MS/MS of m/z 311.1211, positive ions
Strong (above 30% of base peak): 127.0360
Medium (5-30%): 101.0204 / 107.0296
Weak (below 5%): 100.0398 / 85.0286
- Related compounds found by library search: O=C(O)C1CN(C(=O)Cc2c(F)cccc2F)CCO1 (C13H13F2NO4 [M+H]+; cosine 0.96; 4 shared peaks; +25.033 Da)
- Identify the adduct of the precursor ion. [M+H]+
- Neutral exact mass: 310.1129
- Formula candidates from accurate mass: C10H19F5N2OS (0.0 ppm), C15H16F2N2O3 (+3.0 ppm), C12H23ClN2O3S (+6.6 ppm), C18H15FN2O2 (+6.7 ppm); 45 CHNOPSFCl formulas within 10 ppm
- From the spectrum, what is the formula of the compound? C15H16F2N2O3
- What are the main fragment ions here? 127.0360 C7H5F2+, 107.0296 C7H4F+
- Mass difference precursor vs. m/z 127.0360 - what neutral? C8H12N2O3
- Structure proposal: CCC(NC(=O)COc1cc(C)on1)c1cc(F)ccc1F
- Instrument: Bruker timsTOF Pro 2
- CE: 60 eV
- Collision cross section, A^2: 171.2
